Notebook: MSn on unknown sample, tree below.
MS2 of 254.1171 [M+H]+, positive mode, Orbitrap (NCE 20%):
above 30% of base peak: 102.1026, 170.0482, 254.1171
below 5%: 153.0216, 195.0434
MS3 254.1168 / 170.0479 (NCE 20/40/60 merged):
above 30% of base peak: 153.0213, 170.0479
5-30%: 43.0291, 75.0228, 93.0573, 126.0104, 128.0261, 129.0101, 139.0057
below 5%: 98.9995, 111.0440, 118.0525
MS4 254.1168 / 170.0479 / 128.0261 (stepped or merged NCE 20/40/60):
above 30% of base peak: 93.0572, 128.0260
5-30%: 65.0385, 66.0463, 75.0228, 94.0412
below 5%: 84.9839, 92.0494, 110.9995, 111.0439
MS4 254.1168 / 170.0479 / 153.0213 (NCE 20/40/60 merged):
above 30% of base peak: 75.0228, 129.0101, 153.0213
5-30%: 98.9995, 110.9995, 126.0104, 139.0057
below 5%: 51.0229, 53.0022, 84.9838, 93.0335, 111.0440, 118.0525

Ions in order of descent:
C11H17ClN5+, minus C4H8N2 gives C7H9ClN3+, minus CH2N2 gives C6H7ClN+
C11H17ClN5+, minus C4H8N2 gives C7H9ClN3+, minus H3N gives C7H6ClN2+
1. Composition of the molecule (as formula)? C11H16ClN5
2. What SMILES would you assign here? CC(C)N=C(N)N=C(N)Nc1ccc(Cl)cc1
3. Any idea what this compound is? chlorguanide
